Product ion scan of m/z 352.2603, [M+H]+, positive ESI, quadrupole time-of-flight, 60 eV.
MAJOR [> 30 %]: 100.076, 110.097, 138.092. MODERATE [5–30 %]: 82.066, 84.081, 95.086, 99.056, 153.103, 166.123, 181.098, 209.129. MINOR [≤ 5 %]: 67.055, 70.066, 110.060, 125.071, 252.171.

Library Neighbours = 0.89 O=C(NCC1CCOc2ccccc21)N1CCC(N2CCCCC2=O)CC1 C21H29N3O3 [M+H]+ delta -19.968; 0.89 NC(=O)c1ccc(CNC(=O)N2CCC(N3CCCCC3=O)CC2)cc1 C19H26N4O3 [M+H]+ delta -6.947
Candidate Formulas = C19H33N3O3 (+2.4 ppm), C17H30FN7 (-4.7 ppm), C24H33NO (-9.1 ppm); 17 CHNOPSFCl formulas within 10 ppm
Formula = C19H33N3O3
Rdbe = 5
Groups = lactam; urea; piperidine
Smiles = O=C(NCCOC1CCCCC1)N1CCC(N2CCCCC2=O)CC1
Name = N-[2-(cyclohexyloxy)ethyl]-2-oxo-[1,4'-bipiperidine]-1'-carboxamide
